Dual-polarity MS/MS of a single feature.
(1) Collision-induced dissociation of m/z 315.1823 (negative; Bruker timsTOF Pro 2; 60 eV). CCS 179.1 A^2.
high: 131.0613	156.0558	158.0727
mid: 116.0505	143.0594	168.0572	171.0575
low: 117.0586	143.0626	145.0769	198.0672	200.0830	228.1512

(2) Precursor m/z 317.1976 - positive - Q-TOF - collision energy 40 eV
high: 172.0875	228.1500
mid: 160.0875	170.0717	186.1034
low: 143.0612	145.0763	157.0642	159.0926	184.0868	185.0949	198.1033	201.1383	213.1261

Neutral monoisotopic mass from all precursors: 316.1896 from 315.1823 as [M-H]-; 316.1903 from 317.1976 as [M+H]+.
Question: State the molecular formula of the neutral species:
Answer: C17H24N4O2
Question: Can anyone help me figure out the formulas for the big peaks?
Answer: from the [M+H]+ precursor, 228.1500 C14H18N3+; 186.1034 C11H12N3+; 172.0875 C10H10N3+; 170.0717 C10H8N3+; 160.0875 C9H10N3+
Question: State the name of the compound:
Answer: (2S)-N-(2-hydroxyethyl)-4-methyl-2-[(5-methylquinazolin-4-yl)amino]pentanamide
Question: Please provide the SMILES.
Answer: Cc1cccc2ncnc(NC(CC(C)C)C(=O)NCCO)c12
